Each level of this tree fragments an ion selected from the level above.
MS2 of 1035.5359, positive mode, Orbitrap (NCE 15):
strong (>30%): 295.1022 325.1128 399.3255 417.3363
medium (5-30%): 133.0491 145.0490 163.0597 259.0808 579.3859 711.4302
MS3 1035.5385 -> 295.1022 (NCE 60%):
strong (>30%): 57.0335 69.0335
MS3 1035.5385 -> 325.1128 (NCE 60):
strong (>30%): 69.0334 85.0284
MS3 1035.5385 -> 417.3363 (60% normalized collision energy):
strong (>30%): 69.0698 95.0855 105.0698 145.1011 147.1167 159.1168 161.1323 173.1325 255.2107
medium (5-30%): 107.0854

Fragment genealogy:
C50H83O22+ -(C23H38O19)-> C27H45O3+
Adduct	[M+H]+
Formula	C50H82O22
Np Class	Terpenoids / Steroids / Spirostane steroids
Smiles	CC1CCC2(OC1)OC1CC3C4CCC5CC(OC6OC(CO)C(OC7OC(COC8OCC(O)C(O)C8O)C(OC8OC(CO)C(O)C(O)C8O)C(O)C7O)C(O)C6O)CCC5(C)C4CCC3(C)C1C2C
